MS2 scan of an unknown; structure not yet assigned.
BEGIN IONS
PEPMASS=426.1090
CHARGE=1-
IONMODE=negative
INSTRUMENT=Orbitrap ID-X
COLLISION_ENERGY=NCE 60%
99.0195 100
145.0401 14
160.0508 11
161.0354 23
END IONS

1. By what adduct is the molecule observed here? [M-H]-
2. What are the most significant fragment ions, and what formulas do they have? 160.0508 C8H6N3O-; 145.0401 C8H5N2O-
3. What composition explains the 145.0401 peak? C8H5N2O-
4. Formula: C24H17N3O5
5. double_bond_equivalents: 18
6. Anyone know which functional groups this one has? ester, amide, benzene ring, furan
7. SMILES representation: c12ccccc1ccc1occ(CC(=O)OCC(=O)Nc3nnc(-c4ccccc4)o3)c12
8. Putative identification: LtaS-IN-1
